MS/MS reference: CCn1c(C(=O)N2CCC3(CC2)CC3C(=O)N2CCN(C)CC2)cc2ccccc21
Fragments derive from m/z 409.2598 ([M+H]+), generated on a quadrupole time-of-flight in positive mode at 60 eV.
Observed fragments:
77.039, 58 <C6H5+> / 91.055, 103 <C7H7+> / 93.070, 52 <C7H9+> / 98.084, 20 <C5H10N2+> / 99.092, 28 <C5H11N2+> / 101.108, 247 <C5H13N2+> / 115.054, 62 <C9H7+> / 116.050, 44 <C8H6N+> /
117.070, 92 / 118.065, 22 <C8H8N+> / 121.065, 25 <C8H9O+> / 127.055, 41 <C10H7+> / 128.051, 25 <C9H6N+> / 143.074, 91 <C10H9N+> / 144.045, 89 <C9H6NO+> / 144.082, 484 <C10H10N+> /
154.066, 654 <C11H8N+> / 158.098, 32 <C11H12N+> / 172.077, 1000 <C11H10NO+>
